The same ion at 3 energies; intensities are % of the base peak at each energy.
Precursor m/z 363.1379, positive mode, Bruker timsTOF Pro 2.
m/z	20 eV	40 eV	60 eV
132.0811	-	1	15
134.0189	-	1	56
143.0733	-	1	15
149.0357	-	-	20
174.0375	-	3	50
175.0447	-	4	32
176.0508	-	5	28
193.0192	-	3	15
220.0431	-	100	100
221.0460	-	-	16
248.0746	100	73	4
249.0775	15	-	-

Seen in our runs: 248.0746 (C13H14NO2S+) tops the low-energy scan, 220.0431 (C11H10NO2S+) tops the high-energy scan.
adduct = [M+H]+
fragments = 248.0746 C13H14NO2S+; 220.0431 C11H10NO2S+; 193.0192 C9H7NO2S+; 174.0375 C10H8NS+; 134.0189 C8H6S+
formula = C18H22N2O4S
name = ethyl 5-{[1-(morpholin-4-yl)-1-oxopropan-2-yl]amino}-1-benzothiophene-2-carboxylate
smiles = c1c(NC(C)C(=O)N2CCOCC2)ccc2sc(C(=O)OCC)cc12
